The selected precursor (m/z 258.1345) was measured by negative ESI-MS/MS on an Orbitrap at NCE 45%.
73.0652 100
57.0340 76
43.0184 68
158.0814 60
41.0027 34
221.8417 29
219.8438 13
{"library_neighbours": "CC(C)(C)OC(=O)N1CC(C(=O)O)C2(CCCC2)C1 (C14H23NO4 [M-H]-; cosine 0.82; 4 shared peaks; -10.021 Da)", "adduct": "[M-H]-", "candidate_formulas": "C12H21NO5 (-0.8 ppm), C8H17F4N5 (-0.9 ppm), C13H25NS2 (-4.1 ppm), C13H22FNOS (+4.5 ppm)", "formula": "C12H21NO5", "precursor_ion": "C12H20NO5-", "fragments": "73.0652 C4H9O-, 57.0340 C3H5O-, 43.0184 C2H3O-, 41.0027 C2HO-", "smiles": "CC(C)(C)OC(=O)N1CC(C(=O)O)OC(C)(C)C1"}
